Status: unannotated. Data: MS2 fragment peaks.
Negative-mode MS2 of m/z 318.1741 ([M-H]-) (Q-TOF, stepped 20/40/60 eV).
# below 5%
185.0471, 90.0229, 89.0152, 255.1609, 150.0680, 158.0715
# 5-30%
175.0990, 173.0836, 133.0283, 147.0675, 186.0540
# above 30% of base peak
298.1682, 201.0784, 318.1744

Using [M-H]-, the arithmetic 318.1741 + 1.0073 gives 319.1814 Da for M.
Only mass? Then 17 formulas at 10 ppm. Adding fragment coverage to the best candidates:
C8H24ClF2N9 +0.8 ppm, 81%
C16H22FN5O +1.7 ppm, 100%
C13H23F2N5O2 -1.9 ppm, 42%
C16H30FNS2 +3.2 ppm, 82%
A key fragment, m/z 175.0990, matches C9H11N4- derived from C16H22FN5O and has no counterpart in C16H30FNS2.
Assigned: C16H22FN5O; ppm error +1.7; rings + double bonds 8.
Interpreting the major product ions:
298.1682 C16H20N5O-, loss of hydrogen fluoride (FH)
201.0784 C10H9N4O-, loss of C6H12FN
186.0540 C9H6N4O-, loss of C7H15FN
185.0471 C9H5N4O-, loss of C7H16FN
175.0990 C9H11N4-, loss of C7H10FNO
173.0836 C9H9N4-, loss of C7H12FNO
The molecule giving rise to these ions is CC(C)c1nnc2ccc(NC(=O)N3CCCC(C)(F)C3)cn12 (C16H22FN5O).
